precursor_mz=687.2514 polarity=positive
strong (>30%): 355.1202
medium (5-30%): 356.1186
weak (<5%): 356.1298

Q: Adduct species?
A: [2M+Na]+
Q: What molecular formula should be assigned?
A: C16H20N4O2S
Q: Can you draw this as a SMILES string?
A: COc1ccc(CNC(=O)C(C)Sc2nc(C)cc(N)n2)cc1
Q: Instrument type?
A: Bruker timsTOF Pro 2
Q: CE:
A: 40 eV
Q: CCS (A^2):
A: 252.1
